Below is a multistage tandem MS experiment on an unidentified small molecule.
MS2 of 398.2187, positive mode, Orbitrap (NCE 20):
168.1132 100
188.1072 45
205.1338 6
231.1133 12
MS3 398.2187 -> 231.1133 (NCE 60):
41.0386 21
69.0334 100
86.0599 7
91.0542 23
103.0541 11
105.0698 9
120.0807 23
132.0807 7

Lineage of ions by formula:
C21H28N5O3+ -(C8H13N3O)-> C13H15N2O2+
ADDUCT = [M+H]+
FORMULA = C21H27N5O3
SMILES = O=C(Nc1cnn(CC2CCCO2)c1)NC(CN1CCCC1=O)c1ccccc1
